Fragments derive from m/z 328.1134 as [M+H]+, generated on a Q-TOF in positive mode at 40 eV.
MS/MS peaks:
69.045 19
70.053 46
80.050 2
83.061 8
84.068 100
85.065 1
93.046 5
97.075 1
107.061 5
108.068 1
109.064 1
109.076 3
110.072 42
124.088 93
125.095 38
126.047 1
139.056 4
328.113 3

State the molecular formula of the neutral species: C14H18FN3O3S. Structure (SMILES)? CCc1nn(C)cc1NS(=O)(=O)c1ccc(OC)c(F)c1C.
